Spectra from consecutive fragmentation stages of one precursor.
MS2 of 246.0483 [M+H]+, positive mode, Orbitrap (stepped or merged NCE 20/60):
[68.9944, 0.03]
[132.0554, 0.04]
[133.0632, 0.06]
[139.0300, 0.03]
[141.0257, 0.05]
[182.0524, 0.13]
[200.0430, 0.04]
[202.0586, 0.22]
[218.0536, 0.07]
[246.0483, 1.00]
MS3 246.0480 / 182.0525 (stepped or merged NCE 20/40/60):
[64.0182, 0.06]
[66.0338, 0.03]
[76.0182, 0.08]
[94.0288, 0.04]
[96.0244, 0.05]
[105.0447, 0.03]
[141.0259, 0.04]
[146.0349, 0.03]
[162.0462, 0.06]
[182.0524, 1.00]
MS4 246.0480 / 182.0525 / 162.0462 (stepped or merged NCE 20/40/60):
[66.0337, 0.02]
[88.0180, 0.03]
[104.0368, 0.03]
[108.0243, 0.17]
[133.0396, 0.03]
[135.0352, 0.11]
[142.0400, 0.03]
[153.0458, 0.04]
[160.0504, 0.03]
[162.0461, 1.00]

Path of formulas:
C9H7F3N3O2+, minus CHFO2 gives C8H6F2N3+, minus FH gives C8H5FN3+
- Identify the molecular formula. C9H6F3N3O2
- What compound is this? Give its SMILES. C(F)(F)(F)c1nc2cncc(C(=O)O)c2n1C
